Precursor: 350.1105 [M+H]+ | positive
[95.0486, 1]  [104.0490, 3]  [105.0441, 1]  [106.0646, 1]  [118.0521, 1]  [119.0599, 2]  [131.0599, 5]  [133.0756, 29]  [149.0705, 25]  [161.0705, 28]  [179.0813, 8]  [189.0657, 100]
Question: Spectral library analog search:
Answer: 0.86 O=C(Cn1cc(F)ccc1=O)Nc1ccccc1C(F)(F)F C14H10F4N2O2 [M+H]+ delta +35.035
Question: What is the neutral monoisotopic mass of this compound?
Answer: 349.1038
Question: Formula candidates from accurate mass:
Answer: C22H17ClFN (-0.4 ppm), C17H14F3N3O2 (-1.7 ppm), C10H23NO10S (-3.0 ppm); 47 CHNOPSFCl formulas within 5 ppm
Question: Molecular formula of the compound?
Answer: C17H14F3N3O2
Question: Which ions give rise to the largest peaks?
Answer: 189.0657 C10H9N2O2+, 179.0813 C9H11N2O2+, 161.0705 C9H9N2O+, 149.0705 C8H9N2O+, 133.0756 C8H9N2+
Question: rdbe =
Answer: 11
Question: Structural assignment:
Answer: Cc1cc(C)n(CC(=O)Nc2ccccc2C(F)(F)F)c(=O)c1C#N
Question: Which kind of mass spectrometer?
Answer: Orbitrap ID-X
Question: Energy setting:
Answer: stepped or merged NCE 15/20/60
